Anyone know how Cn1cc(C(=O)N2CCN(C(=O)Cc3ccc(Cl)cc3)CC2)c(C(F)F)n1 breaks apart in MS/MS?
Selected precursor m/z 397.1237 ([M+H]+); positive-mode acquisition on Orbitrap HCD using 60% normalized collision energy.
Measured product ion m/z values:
# MZ  norm. int.
70.065  36
123.055  29
125.015  292
139.030  68
141.046  243
150.066  25
159.036  1000
162.066  30
172.076  23
176.082  55
190.085  21
